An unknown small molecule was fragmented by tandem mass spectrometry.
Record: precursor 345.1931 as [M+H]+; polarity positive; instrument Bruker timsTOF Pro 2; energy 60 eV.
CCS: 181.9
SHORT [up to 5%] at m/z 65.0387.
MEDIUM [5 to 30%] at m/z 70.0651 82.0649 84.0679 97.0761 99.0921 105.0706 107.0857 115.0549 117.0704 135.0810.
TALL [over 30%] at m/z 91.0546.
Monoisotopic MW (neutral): 344.1848
Report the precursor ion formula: C18H25N4O3+
Assign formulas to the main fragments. 135.0810 C9H11O+; 115.0549 C9H7+; 107.0857 C8H11+; 97.0761 C5H9N2+; 91.0546 C7H7+
Calculated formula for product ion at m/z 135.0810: C9H11O+
Which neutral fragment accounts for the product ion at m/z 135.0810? C9H14N4O2
Deduce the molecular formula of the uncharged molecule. C18H24N4O3
How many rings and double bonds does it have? 9
What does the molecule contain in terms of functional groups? amide, tertiary amine, benzene ring, piperazine
Any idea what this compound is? 1-{4-[(5-methyl-1,2,4-oxadiazol-3-yl)methyl]piperazin-1-yl}-2-(3-methylphenoxy)propan-1-one
Molecular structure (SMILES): O(c1cccc(C)c1)C(C)C(=O)N1CCN(Cc2noc(C)n2)CC1
